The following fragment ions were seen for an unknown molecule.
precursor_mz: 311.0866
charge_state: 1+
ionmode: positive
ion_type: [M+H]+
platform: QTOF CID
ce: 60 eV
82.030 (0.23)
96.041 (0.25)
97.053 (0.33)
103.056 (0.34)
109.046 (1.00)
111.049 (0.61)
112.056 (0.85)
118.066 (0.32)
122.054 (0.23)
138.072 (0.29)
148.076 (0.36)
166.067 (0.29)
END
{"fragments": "112.056 C6H7FN+, 109.046 C7H6F+, 97.053 C5H7NO+", "formula": "C14H15FN2O3S", "smiles": "Cc1cc(CS(=O)C(C)C(=O)Nc2ccccc2F)no1"}
